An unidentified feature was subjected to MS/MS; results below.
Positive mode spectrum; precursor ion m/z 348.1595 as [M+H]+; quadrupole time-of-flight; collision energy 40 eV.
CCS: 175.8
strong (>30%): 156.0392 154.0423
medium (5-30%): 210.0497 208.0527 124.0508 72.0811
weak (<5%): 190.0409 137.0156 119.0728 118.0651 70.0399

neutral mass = 347.1513
precursor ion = C17H23ClN5O+
fragments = 208.0527 C11H11ClNO+; 154.0423 C8H9ClN+; 72.0811 C4H10N+
formula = C17H22ClN5O
rdbe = 9
groups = amide, tertiary amine, benzene ring, pyrrolidine, aryl chloride
smiles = O=C(CCn1cncn1)NCC(c1ccccc1Cl)N1CCCC1
